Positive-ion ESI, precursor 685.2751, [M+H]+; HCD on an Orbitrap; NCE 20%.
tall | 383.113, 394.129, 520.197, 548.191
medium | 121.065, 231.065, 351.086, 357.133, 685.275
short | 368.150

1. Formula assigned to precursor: C38H41N2O10+
2. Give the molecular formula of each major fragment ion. 548.191 C30H30NO9+; 520.197 C29H30NO8+; 383.113 C21H19O7+
3. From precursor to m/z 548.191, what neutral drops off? C8H11NO
4. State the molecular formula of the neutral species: C38H40N2O10
5. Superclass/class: Aryltetralin lignans
6. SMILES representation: COc1cc(C2c3c(cc(OC)c(O)c3OC)C=C(C(=O)NCCc3ccc(O)cc3)C2C(=O)NCCc2ccc(O)cc2)cc(OC)c1O
7. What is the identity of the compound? C38H40N2O10
